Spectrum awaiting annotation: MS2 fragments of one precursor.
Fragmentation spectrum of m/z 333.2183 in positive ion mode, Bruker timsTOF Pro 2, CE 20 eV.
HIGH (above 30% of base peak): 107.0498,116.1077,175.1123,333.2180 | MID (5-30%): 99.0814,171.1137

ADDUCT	[M+H]+
NEUTRAL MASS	332.2100
FRAGMENTS	175.1123 C12H15O+, 171.1137 C8H15N2O2+, 116.1077 C6H14NO+, 107.0498 C7H7O+, 99.0814 C6H11O+
DIAGNOSTIC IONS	107.0498 = hydroxybenzyl
FORMULA	C19H28N2O3
GROUPS	urea, benzene ring
SMILES	CC(NC(=O)NCc1ccc(OC2CCCC2)cc1)C1CCOC1
